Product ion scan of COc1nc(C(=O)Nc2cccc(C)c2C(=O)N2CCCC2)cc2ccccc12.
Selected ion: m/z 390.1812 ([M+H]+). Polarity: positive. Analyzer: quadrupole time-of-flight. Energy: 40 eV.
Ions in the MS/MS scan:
      m/z      Int.       Ion
=============================
   72.081         3   C4H10N+
  143.036         2   C9H5NO+
  158.061        48  C10H8NO+
  160.040         3  C9H6NO2+
  186.056        16 C11H8NO2+
  304.086        10
  319.108       100 C19H15N2O3+
Ion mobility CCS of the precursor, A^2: 195.5
